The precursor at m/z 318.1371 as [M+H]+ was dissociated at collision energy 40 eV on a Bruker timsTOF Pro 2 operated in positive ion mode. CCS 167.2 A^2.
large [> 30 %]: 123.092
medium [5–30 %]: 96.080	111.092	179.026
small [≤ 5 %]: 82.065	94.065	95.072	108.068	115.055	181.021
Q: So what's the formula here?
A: C17H20ClN3O
Q: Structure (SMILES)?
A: Cc1nn(C)c(C)c1CNCC1=Cc2cc(Cl)ccc2OC1
